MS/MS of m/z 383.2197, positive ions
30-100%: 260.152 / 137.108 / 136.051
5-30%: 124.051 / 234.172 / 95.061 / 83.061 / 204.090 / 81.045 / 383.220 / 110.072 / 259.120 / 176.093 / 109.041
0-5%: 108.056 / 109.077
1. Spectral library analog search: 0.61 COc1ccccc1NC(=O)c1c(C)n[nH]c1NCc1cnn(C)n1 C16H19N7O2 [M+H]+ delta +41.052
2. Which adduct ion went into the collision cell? [M+H]+
3. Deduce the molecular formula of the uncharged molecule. C20H26N6O2
4. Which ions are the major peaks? 260.152 C13H18N5O+, 234.172 C12H20N5+, 204.090 C9H10N5O+, 137.108 C8H13N2+, 136.051 C6H6N3O+, 124.051 C5H6N3O+, 95.061 C5H7N2+, 83.061 C4H7N2+
5. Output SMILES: c1(C)n[nH]c(NCc2ccnn2CC(C)C)c1C(=O)Nc1ccccc1OC
6. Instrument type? Bruker timsTOF Pro 2
7. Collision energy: stepped 20/40/60 eV
8. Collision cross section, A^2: 200.2
